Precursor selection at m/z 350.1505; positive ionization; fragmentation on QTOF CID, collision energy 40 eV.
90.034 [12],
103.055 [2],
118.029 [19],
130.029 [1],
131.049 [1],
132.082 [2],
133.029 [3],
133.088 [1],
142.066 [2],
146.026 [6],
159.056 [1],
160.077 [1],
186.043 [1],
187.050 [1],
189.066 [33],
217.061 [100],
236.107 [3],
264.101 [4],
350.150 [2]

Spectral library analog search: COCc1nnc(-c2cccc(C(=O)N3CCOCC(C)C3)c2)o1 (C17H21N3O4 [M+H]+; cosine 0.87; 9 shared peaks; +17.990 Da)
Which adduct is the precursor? [M+H]+
MONOISOTOPIC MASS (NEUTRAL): 349.1426
Molecular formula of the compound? C20H19N3O3
Structure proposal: COCc1nnc(-c2cccc(C(=O)N3CCc4ccc(C)cc43)c2)o1
